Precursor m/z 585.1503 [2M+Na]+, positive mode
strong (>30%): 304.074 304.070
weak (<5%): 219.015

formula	C14H16ClNO3
precursor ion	C28H32Cl2N2NaO6+
instrument	Bruker timsTOF Pro 2
collision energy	20 eV
ccs	227.6
